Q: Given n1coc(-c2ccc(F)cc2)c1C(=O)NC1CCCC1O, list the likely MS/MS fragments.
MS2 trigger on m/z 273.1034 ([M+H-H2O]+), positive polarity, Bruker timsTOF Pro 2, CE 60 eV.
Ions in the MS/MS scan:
strong (above 30% of base peak): 95.0294 [C6H4F+],123.0241,134.0404 [C8H5FN+],107.0292. medium (5-30%): 75.0216 [C6H3+],162.0347 [C9H5FNO+]. weak (below 5%): 83.0296,108.0257,67.0537 [C5H7+].
Ion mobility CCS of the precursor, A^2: 158.9
